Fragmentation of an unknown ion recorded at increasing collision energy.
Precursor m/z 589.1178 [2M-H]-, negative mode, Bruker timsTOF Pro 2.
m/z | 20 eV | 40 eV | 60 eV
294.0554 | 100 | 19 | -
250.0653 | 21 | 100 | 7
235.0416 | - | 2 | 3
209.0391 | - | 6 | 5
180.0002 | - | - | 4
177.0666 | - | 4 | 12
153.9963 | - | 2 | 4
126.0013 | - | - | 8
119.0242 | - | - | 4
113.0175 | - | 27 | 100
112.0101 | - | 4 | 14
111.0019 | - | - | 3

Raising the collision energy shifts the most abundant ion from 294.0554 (C12H12N3O4S-) to 113.0175 (C4H5N2S-).
Formula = C12H13N3O4S
Smiles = CCc1noc(C)c1C(=O)NCc1nc(C(=O)O)cs1
